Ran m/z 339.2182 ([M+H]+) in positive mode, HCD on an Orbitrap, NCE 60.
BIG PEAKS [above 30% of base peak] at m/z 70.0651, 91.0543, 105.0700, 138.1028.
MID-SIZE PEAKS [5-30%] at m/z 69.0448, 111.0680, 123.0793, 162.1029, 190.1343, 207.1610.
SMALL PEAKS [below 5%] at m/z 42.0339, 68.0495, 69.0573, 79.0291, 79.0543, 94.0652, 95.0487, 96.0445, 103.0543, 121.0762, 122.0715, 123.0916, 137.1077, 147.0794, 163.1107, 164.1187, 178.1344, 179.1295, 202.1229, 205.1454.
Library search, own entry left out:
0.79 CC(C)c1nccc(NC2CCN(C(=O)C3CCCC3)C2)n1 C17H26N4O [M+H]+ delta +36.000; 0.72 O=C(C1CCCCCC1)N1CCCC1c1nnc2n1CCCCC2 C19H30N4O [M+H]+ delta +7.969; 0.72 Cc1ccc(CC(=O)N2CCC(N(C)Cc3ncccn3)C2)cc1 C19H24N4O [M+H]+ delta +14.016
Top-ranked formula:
C20H26N4O
Can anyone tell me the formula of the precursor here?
C20H27N4O+
Give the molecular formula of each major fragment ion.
138.1028 C7H12N3+; 123.0793 C6H9N3+; 105.0700 C8H9+; 91.0543 C7H7+; 70.0651 C4H8N+
Neutral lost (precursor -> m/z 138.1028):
C13H15NO
Class-specific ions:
91.0543 = benzyl/tropylium; 70.0651 = pyrrolinium (proline/pyrrolidine immonium)
List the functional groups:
amide, benzene ring, pyrrolidine, pyrimidine
Structure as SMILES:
CC(C)c1nccc(NC2CCN(C(=O)CCc3ccccc3)C2)n1
